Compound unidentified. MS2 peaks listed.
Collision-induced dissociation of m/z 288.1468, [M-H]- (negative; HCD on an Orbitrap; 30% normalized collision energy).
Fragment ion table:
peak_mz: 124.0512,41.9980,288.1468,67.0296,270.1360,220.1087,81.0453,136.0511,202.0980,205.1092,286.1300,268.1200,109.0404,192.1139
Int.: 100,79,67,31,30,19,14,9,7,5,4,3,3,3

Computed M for [M-H]-: 288.1468 + 1.0073 = 289.1541
The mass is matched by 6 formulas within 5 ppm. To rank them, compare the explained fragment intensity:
C14H19N5O2 +0.7 ppm, 99%
C11H20FN5O3 -3.3 ppm, 88%
C14H27NOS2 +2.3 ppm, 39%
C9H20ClN9 +3.7 ppm, 28%
C9H22F3N5S -2.5 ppm, 7%
Going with C14H19N5O2 here - most fragments fit it, +0.7 ppm off, RDBE 8.
So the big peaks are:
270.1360 C14H16N5O-, loss of water (H2O)
220.1087 C11H14N3O2-, loss of C3H4N2
202.0980 C11H12N3O-, loss of C3H6N2O
136.0511 C6H6N3O-, loss of C8H12N2O
124.0512 C5H6N3O-, loss of C9H12N2O
81.0453 C4H5N2-, loss of C10H13N3O2
67.0296 C3H3N2-, loss of C11H15N3O2
41.9980 CNO-, loss of C13H18N4O; cyanate
Structure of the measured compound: rac-2-{[(1R,2R)-2-hydroxy-4-[(1H-pyrazol-1-yl)methyl]cyclopentyl]amino}-6-methylpyrimidin-4-ol, C14H19N5O2, Cc1cc(=O)[nH]c(NC2CC(Cn3cccn3)CC2O)n1.
